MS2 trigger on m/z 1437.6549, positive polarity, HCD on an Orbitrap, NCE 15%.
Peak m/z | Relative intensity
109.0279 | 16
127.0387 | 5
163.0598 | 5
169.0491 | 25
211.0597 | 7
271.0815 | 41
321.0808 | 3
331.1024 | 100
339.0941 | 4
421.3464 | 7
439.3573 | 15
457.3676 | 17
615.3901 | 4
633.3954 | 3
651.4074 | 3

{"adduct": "[M+H]+", "formula": "C67H104O33", "precursor_ion": "C67H105O33+", "class": "Prenol lipids", "np_class": "Terpenoids / Triterpenoids / Oleanane triterpenoids", "smiles": "CC(=O)OCC1OC(OC2C(O)COC(OC3C(O)C(C)(C)CC4C5=CCC6C7(C)CCC(OC8OC(C(=O)O)C(O)C(O)C8OC8OC(CO)C(O)C(O)C8OC8OC(CO)C(O)C(O)C8O)C(C)(CO)C7CCC6(C)C5(C)CCC43C)C2O)C(OC(C)=O)C(OC(C)=O)C1OC(C)=O", "name": "soyasaponin Ab", "reported_from": "Glycine max"}
